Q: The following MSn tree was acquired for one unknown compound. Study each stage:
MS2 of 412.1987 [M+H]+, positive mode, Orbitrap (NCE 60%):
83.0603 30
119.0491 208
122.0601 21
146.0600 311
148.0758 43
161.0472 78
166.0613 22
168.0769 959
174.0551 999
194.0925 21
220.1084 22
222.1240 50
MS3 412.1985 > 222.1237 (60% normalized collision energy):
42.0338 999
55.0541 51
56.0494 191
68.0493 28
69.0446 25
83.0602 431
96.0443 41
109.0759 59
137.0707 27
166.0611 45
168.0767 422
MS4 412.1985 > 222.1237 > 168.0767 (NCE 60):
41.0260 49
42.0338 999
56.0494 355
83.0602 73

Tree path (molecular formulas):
C21H26N5O4+ -(C10H10N2O2)-> C11H16N3O2+ -(C4H6)-> C7H10N3O2+
Q: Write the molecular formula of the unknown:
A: C21H25N5O4
Q: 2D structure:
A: Cn1c(=O)c(N2CCC(NC(=O)c3cc4ccc(OC)cc4[nH]3)CC2)cn(C)c1=O
